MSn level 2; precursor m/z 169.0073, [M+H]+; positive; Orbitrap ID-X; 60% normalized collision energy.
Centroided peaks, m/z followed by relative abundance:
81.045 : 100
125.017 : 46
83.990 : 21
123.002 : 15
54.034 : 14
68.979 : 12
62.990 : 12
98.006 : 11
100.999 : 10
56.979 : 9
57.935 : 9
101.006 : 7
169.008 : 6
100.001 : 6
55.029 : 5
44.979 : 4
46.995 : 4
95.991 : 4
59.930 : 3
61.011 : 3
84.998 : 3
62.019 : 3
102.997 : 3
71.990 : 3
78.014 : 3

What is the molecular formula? C6H4N2O2S. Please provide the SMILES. O=C(O)c1csc2nccn12.
